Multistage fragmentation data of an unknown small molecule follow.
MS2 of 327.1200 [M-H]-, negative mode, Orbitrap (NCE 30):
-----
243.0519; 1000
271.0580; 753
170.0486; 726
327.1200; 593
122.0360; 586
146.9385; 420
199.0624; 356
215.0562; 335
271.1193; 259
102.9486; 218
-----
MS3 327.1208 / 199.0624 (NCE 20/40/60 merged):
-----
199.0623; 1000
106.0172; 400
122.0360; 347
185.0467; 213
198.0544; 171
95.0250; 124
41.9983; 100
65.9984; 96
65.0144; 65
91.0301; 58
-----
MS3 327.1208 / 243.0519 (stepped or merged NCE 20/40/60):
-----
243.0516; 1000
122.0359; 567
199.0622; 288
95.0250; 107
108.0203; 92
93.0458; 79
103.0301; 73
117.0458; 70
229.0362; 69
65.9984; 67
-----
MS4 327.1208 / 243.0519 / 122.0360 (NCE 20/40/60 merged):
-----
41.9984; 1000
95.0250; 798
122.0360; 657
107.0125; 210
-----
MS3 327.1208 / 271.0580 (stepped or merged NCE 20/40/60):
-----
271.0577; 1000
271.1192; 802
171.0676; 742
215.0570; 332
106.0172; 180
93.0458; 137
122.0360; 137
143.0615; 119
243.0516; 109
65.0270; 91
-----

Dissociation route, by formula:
C15H15N6O3-, minus C4H8 gives C11H7N6O3-
- Proposed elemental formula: C15H16N6O3
- Proposed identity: IOX4
- Identify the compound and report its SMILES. CC(C)(C)OC(=O)c1ccc(-n2[nH]cc(-n3ccnn3)c2=O)nc1
